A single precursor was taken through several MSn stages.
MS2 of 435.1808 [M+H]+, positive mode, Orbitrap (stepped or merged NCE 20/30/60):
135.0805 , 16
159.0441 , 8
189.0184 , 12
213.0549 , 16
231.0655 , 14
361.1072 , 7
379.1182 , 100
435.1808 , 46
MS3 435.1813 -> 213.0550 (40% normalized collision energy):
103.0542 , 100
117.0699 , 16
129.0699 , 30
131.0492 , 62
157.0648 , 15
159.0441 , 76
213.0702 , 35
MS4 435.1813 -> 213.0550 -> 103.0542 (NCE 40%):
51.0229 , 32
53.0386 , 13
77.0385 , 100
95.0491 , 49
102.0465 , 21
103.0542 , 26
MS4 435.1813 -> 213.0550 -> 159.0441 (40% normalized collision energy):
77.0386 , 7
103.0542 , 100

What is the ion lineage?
C26H27O6+ -(C13H18O3)-> C13H9O3+ -(C3H2O)-> C10H7O2+
Q: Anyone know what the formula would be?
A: C26H26O6
Q: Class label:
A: Isoflavonoids / Isoflavans
Q: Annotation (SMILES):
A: COc1cc(O)ccc1-c1coc2c(CC=C(C)C)c3c(c(O)c2c1=O)C=CC(C)(C)O3
